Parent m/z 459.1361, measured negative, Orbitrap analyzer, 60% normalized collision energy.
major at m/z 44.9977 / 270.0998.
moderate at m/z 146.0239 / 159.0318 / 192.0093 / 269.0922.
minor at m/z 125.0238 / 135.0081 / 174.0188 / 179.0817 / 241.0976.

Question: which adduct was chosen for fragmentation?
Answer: [M+HCOO]-
Question: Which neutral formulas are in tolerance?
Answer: C17H20F6N2O3 (+0.2 ppm), C16H21F2N6O3P (-0.4 ppm), C16H29F2N2O2PS2 (+0.7 ppm), C17H21ClF2N6O2 (-0.9 ppm), C14H22ClF3N6O3 (-3.6 ppm); 94 CHNOPSFCl formulas within 5 ppm
Question: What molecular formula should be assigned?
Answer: C17H20F6N2O3
Question: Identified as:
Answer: flecainide
Question: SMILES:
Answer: O=C(NCC1CCCCN1)c1cc(OCC(F)(F)F)ccc1OCC(F)(F)F
